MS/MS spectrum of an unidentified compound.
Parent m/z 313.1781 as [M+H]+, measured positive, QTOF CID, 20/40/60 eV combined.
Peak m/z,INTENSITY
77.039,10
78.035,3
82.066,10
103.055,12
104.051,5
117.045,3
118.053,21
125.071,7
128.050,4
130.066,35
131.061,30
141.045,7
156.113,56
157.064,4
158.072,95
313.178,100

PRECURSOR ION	C16H21N6O+
FORMULA	C16H20N6O
RDBE	10
SMILES	CN1C(=O)NC2CN(Cc3c[nH]nc3-c3cccnc3)CCC21
